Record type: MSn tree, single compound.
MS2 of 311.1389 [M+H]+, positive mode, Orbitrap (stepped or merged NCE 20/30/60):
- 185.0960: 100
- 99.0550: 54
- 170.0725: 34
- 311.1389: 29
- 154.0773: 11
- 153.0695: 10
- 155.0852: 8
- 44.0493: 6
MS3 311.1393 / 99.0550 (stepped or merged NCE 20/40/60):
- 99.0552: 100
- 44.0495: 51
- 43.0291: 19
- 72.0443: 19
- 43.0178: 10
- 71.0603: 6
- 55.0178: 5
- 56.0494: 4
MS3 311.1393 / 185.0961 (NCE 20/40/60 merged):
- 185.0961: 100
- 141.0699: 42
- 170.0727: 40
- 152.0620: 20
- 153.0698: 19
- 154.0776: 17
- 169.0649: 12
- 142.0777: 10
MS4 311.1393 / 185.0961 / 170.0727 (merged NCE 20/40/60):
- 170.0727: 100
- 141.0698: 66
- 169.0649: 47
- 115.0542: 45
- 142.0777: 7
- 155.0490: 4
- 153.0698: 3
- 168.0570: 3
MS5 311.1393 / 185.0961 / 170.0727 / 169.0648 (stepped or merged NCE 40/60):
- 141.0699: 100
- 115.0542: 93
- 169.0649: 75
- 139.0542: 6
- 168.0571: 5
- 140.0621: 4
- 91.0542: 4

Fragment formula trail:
C18H19N2O3+, minus C14H12O2 gives C4H7N2O+
C18H19N2O3+, minus C5H6N2O2 gives C13H13O+, minus CH3 gives C12H10O+, minus H gives C12H9O+
Identify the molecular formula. C18H18N2O3. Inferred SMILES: COc1ccc2cc(C(C)C(=O)Nc3cc(C)on3)ccc2c1. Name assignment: 2-(6-methoxy-2-naphthyl)-N-(5-methyl-3-isoxazolyl)propanamide.
